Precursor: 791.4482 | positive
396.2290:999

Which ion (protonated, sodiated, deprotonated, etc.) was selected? [2M+H]+. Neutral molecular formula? C23H29N3O3. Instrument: Bruker timsTOF Pro 2. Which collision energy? 20 eV. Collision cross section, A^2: 268.3.
